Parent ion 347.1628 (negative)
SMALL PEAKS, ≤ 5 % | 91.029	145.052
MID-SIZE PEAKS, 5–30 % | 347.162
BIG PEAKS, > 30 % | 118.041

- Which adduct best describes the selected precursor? [M-H]-
- What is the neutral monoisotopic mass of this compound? 348.1699
- Formulas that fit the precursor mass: C19H20N6O (+0.6 ppm), C10H26ClFN6O4 (+3.6 ppm), C15H25F5O3 (-6.6 ppm); 55 CHNOPSFCl formulas within 10 ppm
- Write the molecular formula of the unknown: C19H20N6O
- Major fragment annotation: 145.052 C7H5N4-
- In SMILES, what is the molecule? O=C(NC1CCN(Cc2ccccc2)C1)c1cccnc1-n1cncn1
- MS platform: Bruker timsTOF Pro 2
- CE: stepped 20/40/60 eV
- CCS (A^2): 189.1
